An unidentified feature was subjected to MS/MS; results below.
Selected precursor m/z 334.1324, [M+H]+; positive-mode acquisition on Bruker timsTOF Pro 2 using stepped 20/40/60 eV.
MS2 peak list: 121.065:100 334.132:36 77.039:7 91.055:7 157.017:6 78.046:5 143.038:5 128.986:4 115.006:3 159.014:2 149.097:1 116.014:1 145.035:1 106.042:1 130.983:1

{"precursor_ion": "C17H21ClN3O2+", "fragments": "157.017 C6H6ClN2O+, 128.986 C4H2ClN2O+, 121.065 C8H9O+, 91.055 C7H7+, 78.046 C6H6+, 77.039 C6H5+", "formula": "C17H20ClN3O2", "smiles": "c1(OC)ccc(CN(C(=O)c2c(Cl)cnn2CC)C2CC2)cc1", "name": "4-chloro-N-cyclopropyl-1-ethyl-N-[(4-methoxyphenyl)methyl]-1H-pyrazole-5-carboxamide"}
